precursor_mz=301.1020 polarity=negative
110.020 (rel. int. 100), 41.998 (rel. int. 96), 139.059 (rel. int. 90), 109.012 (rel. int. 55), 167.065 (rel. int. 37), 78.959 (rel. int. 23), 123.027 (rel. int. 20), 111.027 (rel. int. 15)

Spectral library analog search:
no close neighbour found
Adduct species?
[M-H]-
What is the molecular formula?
C16H18N2O2S
Contained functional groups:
amide; alcohol; benzene ring; thiophene
Assigned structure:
CCc1ccc(C(C)=NNC(=O)C(O)c2ccccc2)s1
MS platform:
Orbitrap ID-X
Collision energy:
NCE 60%
